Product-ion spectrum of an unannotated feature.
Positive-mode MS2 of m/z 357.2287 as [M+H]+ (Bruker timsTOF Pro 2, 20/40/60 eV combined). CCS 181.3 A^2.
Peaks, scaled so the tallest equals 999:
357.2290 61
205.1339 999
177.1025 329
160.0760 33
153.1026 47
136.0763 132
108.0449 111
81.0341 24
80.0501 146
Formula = C20H28N4O2
Smiles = CCOc1cccc(CN2CCC(Oc3ccnc(CN(C)C)c3)C2)n1
